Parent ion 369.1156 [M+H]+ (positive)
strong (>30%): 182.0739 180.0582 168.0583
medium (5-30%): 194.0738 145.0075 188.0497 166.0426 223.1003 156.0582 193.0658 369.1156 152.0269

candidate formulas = C8H23Cl2FN8OS (+1.8 ppm), C16H21ClN4O2S (+2.6 ppm), C12H21ClN4O7 (-4.2 ppm); 130 CHNOPSFCl formulas within 10 ppm
formula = C16H21ClN4O2S
name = 1-(3-chloro-2-methylphenyl)-4-[(1-methyl-1H-imidazol-4-yl)sulfonyl]-1,4-diazepane
smiles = Cc1c(Cl)cccc1N1CCCN(S(=O)(=O)c2cn(C)cn2)CC1
instrument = Bruker timsTOF Pro 2
collision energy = 40 eV
ccs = 181.6
